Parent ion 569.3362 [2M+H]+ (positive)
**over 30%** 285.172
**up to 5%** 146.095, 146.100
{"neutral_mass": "284.1637", "formula": "C16H20N4O", "precursor_ion": "C32H41N8O2+", "fragments": "285.172 C16H21N4O+; 146.095 C10H12N+", "rdbe": "9", "groups": "amide; pyridine; pyrazole", "smiles": "O=C(NCCc1cn[nH]c1)C1(c2cccnc2)CCCC1", "instrument": "Bruker timsTOF Pro 2", "collision_energy": "40 eV", "ccs": "229.8"}
